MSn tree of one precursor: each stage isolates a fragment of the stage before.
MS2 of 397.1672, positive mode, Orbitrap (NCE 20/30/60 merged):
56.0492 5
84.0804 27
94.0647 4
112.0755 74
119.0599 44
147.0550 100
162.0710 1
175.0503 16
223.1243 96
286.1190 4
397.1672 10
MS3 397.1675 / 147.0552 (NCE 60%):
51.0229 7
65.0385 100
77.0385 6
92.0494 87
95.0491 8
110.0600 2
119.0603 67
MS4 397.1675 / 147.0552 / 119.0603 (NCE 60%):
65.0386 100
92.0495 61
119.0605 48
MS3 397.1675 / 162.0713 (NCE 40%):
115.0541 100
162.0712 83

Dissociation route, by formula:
C21H22FN4O3+, minus C13H15FN2O2 gives C8H7N2O+, minus CO gives C7H7N2+
C21H22FN4O3+, minus C11H13N3O3 gives C10H9FN+
ADDUCT	[M+H]+
FORMULA	C21H21FN4O3
SMILES	O=C(Nc1cccc(F)c1)C1CCN(C(=O)Cn2c(=O)[nH]c3ccccc32)CC1
